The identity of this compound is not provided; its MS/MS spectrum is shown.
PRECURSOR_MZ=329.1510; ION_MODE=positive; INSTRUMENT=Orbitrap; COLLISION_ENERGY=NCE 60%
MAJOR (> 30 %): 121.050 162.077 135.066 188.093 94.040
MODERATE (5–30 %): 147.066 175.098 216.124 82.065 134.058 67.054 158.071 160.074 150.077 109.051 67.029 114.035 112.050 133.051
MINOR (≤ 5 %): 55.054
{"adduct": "[M+H]+", "neutral_mass": "328.1448", "formula": "C16H17FN6O", "groups": "aniline nitrogen, pyridine, pyrrolidine, aryl fluoride", "smiles": "C1CC(COc2ccc(F)cn2)CN1c1nccn2c(C)nnc12"}
